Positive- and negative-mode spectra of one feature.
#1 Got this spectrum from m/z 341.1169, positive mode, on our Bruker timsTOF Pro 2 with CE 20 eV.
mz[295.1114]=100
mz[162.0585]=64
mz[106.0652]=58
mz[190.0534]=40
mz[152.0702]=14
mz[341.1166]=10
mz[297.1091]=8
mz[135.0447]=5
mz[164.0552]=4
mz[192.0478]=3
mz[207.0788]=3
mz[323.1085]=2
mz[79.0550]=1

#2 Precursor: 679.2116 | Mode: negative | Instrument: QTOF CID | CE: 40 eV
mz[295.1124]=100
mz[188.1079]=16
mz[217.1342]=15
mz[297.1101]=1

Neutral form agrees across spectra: 340.1096 from 341.1169 as [M+H]+; 340.1094 from 679.2116 as [2M-H]-.
Formula: C15H20N2O5S
Fragments: from the [2M-H]- precursor, 295.1124 C14H19N2O3S-, 217.1342 C13H17N2O-, 188.1079 C12H14NO-
Smiles: C1(C(=O)NC(C(=O)O)c2ccccc2)CCCN(S(C)(=O)=O)C1
